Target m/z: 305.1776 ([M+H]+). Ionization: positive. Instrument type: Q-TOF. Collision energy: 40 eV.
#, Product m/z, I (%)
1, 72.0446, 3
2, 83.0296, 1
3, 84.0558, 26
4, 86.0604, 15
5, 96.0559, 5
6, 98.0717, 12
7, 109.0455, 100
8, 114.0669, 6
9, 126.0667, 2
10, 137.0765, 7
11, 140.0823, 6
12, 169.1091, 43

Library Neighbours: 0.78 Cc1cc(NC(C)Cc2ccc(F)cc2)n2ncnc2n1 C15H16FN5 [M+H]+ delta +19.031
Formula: C16H21FN4O
Fragments: 169.1091 C7H13N4O+, 109.0455 C7H6F+, 98.0717 C4H8N3+, 86.0604 C4H8NO+, 84.0558 C3H6N3+
Name: 4-[1-(4-fluorophenyl)propyl]-2-(4-methyl-4H-1,2,4-triazol-3-yl)morpholine
Smiles: CCC(c1ccc(F)cc1)N1CCOC(c2nncn2C)C1
